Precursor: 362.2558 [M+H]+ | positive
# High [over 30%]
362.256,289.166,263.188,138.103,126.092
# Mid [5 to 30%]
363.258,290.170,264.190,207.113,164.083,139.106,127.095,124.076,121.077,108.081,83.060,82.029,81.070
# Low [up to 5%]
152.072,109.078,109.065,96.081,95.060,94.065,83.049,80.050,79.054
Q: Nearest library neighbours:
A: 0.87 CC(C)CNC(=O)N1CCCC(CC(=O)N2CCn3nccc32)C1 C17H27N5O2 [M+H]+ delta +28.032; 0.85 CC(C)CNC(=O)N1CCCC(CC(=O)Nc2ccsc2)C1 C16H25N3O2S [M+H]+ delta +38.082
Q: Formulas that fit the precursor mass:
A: C19H31N5O2 (+2.1 ppm), C18H36ClN3O2 (-3.0 ppm), C18H35NO6 (+5.8 ppm); 14 CHNOPSFCl formulas within 10 ppm
Q: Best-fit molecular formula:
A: C19H31N5O2
Q: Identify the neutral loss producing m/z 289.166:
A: C4H11N
Q: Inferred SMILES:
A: Cc1cnn(C2CN(C(=O)CC3CCCN(C(=O)NCC(C)C)C3)C2)c1
Q: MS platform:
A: Bruker timsTOF Pro 2
Q: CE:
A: stepped 20/40/60 eV
Q: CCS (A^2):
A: 196.5
